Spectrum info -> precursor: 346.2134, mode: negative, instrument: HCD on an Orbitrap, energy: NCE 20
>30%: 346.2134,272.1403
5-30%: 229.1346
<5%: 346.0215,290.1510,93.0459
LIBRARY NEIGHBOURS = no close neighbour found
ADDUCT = [M-H]-
CANDIDATE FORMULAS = C19H29N3O3 (-0.6 ppm), C13H30N7O2P (+2.4 ppm), C12H29N9OS (-2.6 ppm), C14H29F4N3O2 (+3.1 ppm), C12H26FN9O2 (+3.8 ppm); 10 CHNOPSFCl formulas within 5 ppm
FORMULA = C19H29N3O3
FRAGMENTS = 290.1510 C15H20N3O3-; 272.1403 C15H18N3O2-; 229.1346 C14H17N2O-; 93.0459 C5H5N2-
GROUPS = amide, carbamate, pyridine
SMILES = CC(NC(=O)OC(C)(C)C)C1CCC(C(=O)Nc2ccncc2)CC1
